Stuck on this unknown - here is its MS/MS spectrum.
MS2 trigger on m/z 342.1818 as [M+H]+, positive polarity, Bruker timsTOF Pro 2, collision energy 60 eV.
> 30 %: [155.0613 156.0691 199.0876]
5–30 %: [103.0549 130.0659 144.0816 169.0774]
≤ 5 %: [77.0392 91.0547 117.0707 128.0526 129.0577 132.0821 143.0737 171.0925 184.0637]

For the [M+H]+ case the neutral comes to 342.1818 - 1.0073 = 341.1745 Da.
Candidates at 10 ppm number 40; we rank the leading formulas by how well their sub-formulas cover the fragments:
C19H23N3O3 +1.7 ppm, 99%
C15H19N9O +9.6 ppm, 99%
C17H20FN7 -5.6 ppm, 79%
C10H28N7O2PS -5.2 ppm, 54%
Fragment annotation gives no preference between C19H23N3O3 and C15H19N9O; C19H23N3O3 is the formula (+1.7 ppm, RDBE 10).
Subformula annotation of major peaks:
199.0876 C12H11N2O+, loss of C7H13NO2
169.0774 C11H9N2+, loss of C8H15NO3
156.0691 C10H8N2+, loss of C9H16NO3
155.0613 C10H7N2+, loss of C9H17NO3
77.0392 C6H5+, loss of C13H19N3O3; phenyl
Interpreted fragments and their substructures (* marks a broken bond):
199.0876 *C(=O)c1cc(C)n(-c2ccc(C)cc2)n1
169.0774 *c1cc(C)n(-c2ccc(C)cc2)n1
77.0392 *c1ccc(*)cc1
We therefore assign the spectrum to COC(=O)C1(C)CCN(C(=O)c2cc(C)n(-c3ccc(C)cc3)n2)C1, a compound of formula C19H23N3O3.
